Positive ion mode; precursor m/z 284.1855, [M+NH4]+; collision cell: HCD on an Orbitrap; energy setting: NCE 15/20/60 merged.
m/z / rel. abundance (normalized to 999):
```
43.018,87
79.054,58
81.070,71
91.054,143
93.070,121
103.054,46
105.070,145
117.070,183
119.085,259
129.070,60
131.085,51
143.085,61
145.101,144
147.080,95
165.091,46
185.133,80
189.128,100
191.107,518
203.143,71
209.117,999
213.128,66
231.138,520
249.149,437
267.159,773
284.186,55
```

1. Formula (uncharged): C15H22O4
2. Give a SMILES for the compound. C=C(C(=O)O)C1CCC2(C)CCC(O)C2(C(C)=O)C1
3. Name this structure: Cyperanic acid
